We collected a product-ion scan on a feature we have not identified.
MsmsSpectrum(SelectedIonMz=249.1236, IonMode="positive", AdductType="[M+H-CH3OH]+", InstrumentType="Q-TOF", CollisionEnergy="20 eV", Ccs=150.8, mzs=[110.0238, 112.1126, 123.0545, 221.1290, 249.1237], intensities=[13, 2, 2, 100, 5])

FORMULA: C14H20N2O4
NAME: methyl 1-(N-methyl-5-methyl-1,3-oxazole-4-amido)cyclohexane-1-carboxylate
SMILES: COC(=O)C1(N(C)C(=O)c2ncoc2C)CCCCC1
